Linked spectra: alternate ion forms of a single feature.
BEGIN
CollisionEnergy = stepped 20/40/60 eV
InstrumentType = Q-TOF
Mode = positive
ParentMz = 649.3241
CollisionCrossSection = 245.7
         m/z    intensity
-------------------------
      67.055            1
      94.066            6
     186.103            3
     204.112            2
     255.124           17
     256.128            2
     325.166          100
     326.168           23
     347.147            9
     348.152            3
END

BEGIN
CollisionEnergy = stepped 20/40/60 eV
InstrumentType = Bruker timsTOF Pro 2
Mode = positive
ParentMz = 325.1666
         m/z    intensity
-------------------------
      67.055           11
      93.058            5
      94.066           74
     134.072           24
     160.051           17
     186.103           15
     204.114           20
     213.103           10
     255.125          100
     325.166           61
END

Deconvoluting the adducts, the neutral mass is 324.1584 from 649.3241 as [2M+H]+; 324.1593 from 325.1666 as [M+H]+.
FORMULA: C18H20N4O2
FRAGMENTS: from the [2M+H]+ precursor, 325.166 C18H21N4O2+, 255.124 C14H15N4O+, 94.066 C6H8N+
SMILES: CC(C)C(=O)Nc1cccc(-c2noc(C3(C#N)CCCC3)n2)c1
